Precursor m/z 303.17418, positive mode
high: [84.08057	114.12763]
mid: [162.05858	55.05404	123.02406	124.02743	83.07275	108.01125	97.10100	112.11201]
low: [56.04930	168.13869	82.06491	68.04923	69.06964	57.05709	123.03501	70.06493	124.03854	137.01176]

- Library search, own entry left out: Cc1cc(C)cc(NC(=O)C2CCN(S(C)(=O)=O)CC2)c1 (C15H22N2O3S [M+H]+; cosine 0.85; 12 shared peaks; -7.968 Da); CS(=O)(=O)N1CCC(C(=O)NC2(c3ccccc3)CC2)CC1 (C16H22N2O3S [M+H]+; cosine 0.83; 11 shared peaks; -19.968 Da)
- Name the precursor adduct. [M+H]+
- Neutral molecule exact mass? 302.1664
- Formulas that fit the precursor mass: C12H20F2N6O (+0.8 ppm), C14H24ClFN4 (-1.5 ppm), C14H26N2O3S (+1.6 ppm), C9H21F3N6O2 (-3.0 ppm), C19H23FO2 (-4.3 ppm); 10 CHNOPSFCl formulas within 5 ppm
- Top-ranked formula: C14H26N2O3S
- Proposed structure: N1(S(C)(=O)=O)CCCC(C(=O)N2CC(C)CC(C)C2)C1
- Which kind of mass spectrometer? Orbitrap ID-X
- Which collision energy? NCE 60%
